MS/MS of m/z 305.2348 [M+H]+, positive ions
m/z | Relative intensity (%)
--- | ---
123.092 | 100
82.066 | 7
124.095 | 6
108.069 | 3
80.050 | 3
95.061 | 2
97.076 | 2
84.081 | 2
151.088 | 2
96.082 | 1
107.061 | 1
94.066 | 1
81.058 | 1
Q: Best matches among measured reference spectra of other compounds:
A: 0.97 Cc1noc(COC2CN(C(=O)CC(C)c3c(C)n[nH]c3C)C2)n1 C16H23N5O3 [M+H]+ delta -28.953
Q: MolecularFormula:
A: C17H28N4O
Q: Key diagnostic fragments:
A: 84.081 = tetrahydropyridinium (piperidine type)
Q: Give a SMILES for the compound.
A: Cc1n[nH]c(C)c1C(C)C(=O)N1CCC(NC2CCC2)CC1
Q: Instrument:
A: Bruker timsTOF Pro 2
Q: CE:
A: 60 eV
